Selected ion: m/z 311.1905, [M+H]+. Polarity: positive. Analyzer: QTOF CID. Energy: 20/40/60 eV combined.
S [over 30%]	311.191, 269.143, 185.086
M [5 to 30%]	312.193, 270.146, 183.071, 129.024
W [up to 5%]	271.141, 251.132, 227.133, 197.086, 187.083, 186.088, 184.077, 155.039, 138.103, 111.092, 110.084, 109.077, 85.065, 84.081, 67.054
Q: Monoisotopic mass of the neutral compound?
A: 310.1827
Q: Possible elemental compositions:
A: C15H32ClO2P (+1.2 ppm), C15H26N4OS (+1.6 ppm), C12H24F2N4O3 (+5.1 ppm), C12H30N4OS2 (-9.3 ppm); 19 CHNOPSFCl formulas within 10 ppm
Q: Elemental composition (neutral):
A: C15H26N4OS
Q: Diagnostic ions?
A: 84.081 = tetrahydropyridinium (piperidine type)
Q: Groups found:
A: thioether, piperidine
Q: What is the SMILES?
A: CC(C)Sc1nnc(N2CCCCC2)n1CC1CCCO1
Q: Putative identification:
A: 1-{4-[(oxolan-2-yl)methyl]-5-(propan-2-ylsulfanyl)-4H-1,2,4-triazol-3-yl}piperidine
